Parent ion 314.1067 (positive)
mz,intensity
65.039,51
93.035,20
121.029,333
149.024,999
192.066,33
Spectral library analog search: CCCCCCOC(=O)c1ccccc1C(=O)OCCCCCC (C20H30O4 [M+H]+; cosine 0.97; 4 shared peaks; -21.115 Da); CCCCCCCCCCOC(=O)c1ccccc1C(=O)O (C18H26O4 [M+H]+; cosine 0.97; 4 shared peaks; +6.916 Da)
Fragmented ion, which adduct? [M+H]+
Predicted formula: C14H19NO5S
Annotated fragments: 149.024 C8H5O3+, 121.029 C7H5O2+, 65.039 C5H5+
What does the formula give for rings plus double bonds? 6
Compound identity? 4-[(2-methanesulfonylethyl)(propan-2-yl)carbamoyl]benzoic acid
Structure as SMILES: CC(C)N(CCS(C)(=O)=O)C(=O)c1ccc(C(=O)O)cc1
MS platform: Bruker timsTOF Pro 2
Energy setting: 40 eV
CCS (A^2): 169.0
